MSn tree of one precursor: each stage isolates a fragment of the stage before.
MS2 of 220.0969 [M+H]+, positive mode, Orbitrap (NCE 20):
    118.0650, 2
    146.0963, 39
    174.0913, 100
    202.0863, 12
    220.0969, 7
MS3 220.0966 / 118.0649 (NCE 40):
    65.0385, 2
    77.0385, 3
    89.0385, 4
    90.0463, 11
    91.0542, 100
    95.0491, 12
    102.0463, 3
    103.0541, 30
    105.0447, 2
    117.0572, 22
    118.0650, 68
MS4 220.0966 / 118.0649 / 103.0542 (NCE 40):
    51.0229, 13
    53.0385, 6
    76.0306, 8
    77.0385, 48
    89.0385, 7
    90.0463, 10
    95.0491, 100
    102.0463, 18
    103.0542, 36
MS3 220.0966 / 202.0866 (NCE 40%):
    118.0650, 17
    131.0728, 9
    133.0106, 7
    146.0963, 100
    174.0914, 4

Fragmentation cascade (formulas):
C12H14NO3+, minus C4H6O3 gives C8H8N+, minus HN gives C8H7+
C12H14NO3+, minus H2O gives C12H12NO2+
Formula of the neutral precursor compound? C12H13NO3. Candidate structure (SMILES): O=C(O)CN1C(=O)CCCc2ccccc21.
